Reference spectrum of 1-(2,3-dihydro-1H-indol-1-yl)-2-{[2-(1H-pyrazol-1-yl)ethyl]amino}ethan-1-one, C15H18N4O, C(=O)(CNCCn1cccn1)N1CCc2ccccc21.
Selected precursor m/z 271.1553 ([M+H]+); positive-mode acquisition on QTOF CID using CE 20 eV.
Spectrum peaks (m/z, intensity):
```
120.0812 3
124.0874 100
132.0813 17
203.1187 31
271.1559 41
```
Ion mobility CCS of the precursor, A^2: 163.9
